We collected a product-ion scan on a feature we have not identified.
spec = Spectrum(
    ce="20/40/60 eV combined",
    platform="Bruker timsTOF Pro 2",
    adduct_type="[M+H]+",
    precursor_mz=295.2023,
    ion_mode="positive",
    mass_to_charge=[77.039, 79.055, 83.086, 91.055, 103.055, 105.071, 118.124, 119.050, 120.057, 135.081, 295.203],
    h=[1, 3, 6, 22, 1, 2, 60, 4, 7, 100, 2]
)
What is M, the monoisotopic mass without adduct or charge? 294.1943. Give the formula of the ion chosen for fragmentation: C16H27N2O3+. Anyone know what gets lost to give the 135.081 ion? C7H16N2O2. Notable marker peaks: 91.055 = benzyl/tropylium. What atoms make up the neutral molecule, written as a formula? C16H26N2O3. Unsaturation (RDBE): 5. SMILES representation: COc1ccc(CNC(=O)NC(CO)CC(C)C)cc1C.
